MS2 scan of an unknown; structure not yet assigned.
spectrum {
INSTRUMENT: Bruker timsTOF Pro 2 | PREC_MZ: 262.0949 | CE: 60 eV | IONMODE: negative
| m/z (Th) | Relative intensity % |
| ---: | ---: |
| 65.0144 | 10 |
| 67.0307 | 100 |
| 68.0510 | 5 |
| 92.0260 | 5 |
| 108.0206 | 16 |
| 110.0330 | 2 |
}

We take [M-H]-, so the intact neutral weighs 262.0949 + 1.0073 = 263.1022 Da.
Only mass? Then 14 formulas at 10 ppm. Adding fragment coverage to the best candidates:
C11H13N5O3 +1.3 ppm, 99%
C9H10FN9 -8.1 ppm, 100%
C11H13F4N3 -9.1 ppm, 100%
Fragment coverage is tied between C11H13N5O3 and C9H10FN9; the assignment is C11H13N5O3 (+1.3 ppm, RDBE 8).
My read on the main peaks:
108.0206 C4H2N3O-, loss of C7H10N2O2
92.0260 C4H2N3-, loss of C7H10N2O3
67.0307 C3H3N2-, loss of C8H9N3O3
65.0144 C3HN2-, loss of C8H11N3O3
Record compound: 2-[3-(1-ethyl-1H-pyrazole-5-amido)-1H-pyrazol-1-yl]acetic acid [C11H13N5O3] CCn1nccc1C(=O)Nc1ccn(CC(=O)O)n1
Caveat: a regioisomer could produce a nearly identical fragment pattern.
